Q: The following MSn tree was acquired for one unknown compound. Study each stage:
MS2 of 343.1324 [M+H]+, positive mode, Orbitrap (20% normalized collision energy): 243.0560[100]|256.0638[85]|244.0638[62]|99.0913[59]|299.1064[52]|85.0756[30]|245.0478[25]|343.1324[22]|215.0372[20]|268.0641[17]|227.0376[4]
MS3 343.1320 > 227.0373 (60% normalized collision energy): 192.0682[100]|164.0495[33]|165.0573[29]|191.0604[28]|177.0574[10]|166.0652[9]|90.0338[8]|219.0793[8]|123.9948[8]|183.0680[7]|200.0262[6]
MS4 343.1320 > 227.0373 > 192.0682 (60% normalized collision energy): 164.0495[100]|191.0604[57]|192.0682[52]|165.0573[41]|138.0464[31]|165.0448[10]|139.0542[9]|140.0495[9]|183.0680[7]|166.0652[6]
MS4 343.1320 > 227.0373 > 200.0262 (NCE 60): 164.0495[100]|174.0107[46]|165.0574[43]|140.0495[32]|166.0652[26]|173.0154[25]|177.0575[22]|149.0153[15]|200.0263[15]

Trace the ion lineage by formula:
C18H20ClN4O+ -(C5H12N2O)-> C13H8ClN2+ -(Cl)-> C13H8N2+
C18H20ClN4O+ -(C5H12N2O)-> C13H8ClN2+ -(CHN)-> C12H7ClN+
Q: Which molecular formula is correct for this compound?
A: C18H19ClN4O
Q: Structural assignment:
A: C[N+]1([O-])CCN(C2=Nc3cc(Cl)ccc3Nc3ccccc32)CC1
Q: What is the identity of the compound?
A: Clozapine N-oxide
